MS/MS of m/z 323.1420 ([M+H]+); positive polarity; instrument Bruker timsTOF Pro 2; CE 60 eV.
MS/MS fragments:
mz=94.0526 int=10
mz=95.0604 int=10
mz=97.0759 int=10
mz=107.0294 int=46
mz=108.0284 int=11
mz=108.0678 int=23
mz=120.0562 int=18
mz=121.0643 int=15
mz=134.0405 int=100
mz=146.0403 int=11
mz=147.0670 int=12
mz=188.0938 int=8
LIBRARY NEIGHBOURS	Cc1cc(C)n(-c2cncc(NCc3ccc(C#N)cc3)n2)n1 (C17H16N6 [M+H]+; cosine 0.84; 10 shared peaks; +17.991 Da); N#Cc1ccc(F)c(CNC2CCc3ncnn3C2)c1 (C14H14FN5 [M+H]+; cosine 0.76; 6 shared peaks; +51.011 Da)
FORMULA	C17H15FN6
PRECURSOR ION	C17H16FN6+
FRAGMENTS	188.0938 C9H10N5+, 134.0405 C8H5FN+, 107.0294 C7H4F+, 97.0759 C5H9N2+, 95.0604 C5H7N2+
SMILES	Cc1cc(C)n(-c2cncc(NCc3ccc(C#N)cc3F)n2)n1
NAME	4-({[6-(3,5-dimethyl-1H-pyrazol-1-yl)pyrazin-2-yl]amino}methyl)-3-fluorobenzonitrile
